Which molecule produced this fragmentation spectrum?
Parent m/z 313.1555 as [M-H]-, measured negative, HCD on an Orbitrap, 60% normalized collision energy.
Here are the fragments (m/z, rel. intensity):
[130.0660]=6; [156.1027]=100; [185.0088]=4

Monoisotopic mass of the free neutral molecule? 314.1630
Formula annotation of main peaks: 156.1027 C8H14NO2-, 130.0660 C9H8N-
Determine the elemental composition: C18H22N2O3
Functional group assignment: carboxylic acid; amide; benzene ring; indole; piperidine
Assigned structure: Cc1[nH]c2ccccc2c1C(=O)N1CCCC(CCC(=O)O)C1
